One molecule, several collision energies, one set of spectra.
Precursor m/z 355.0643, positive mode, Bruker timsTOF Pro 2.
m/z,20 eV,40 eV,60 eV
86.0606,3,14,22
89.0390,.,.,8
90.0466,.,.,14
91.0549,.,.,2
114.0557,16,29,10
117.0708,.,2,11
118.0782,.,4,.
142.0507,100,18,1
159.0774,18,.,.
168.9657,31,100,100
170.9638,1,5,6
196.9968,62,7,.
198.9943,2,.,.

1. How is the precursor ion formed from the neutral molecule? [M+H]+
2. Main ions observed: 196.9968 C9H10Br+; 159.0774 C6H11N2O3+; 142.0507 C6H8NO3+; 117.0708 C9H9+; 114.0557 C5H8NO2+; 86.0606 C4H8NO+
3. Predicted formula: C15H19BrN2O3
4. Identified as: N-[2-(2-bromophenyl)propan-2-yl]-2-(3-oxomorpholin-4-yl)acetamide
5. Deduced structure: CC(C)(NC(=O)CN1CCOCC1=O)c1ccccc1Br
